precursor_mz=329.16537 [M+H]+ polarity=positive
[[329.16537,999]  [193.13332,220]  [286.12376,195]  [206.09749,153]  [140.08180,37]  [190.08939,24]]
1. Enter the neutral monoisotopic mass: 328.1587
2. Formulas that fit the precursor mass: C19H21FN2O2 (-1.9 ppm), C13H29ClN2O3S (-2.0 ppm), C12H21FN8S (-4.0 ppm), C10H24N4O8 (-4.0 ppm), C13H27Cl2FN4 (-4.8 ppm); 23 CHNOPSFCl formulas within 5 ppm
3. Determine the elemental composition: C19H21FN2O2
4. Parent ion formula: C19H22FN2O2+
5. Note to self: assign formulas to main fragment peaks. 286.12376 C17H17FNO2+, 206.09749 C12H13FNO+, 193.13332 C11H17N2O+
6. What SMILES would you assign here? COc1ccccc1N1CCN(C(=O)Cc2cccc(F)c2)CC1
7. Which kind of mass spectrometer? Orbitrap ID-X
8. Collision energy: NCE 20
